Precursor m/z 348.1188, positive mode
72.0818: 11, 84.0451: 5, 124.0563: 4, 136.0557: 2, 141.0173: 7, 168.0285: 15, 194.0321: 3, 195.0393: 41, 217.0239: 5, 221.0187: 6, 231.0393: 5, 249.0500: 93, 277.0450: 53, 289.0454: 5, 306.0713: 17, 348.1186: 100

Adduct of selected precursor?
[M+H]+
Candidate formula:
C17H18FN3O2S
Can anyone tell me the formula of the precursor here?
C17H19FN3O2S+
Annotate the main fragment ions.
277.0450 C13H10FN2O2S+, 249.0500 C12H10FN2OS+, 195.0393 C9H8FN2S+
What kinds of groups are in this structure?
amide, lactam, benzene ring, thiazole, aryl fluoride
Tentative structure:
CC(C)N1CC(C(=O)Nc2scnc2-c2ccc(F)cc2)CC1=O
Identify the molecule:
N-[4-(4-fluorophenyl)-1,3-thiazol-5-yl]-5-oxo-1-(propan-2-yl)pyrrolidine-3-carboxamide
Instrument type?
Bruker timsTOF Pro 2
CE:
stepped 20/40/60 eV
Collision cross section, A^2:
176.6
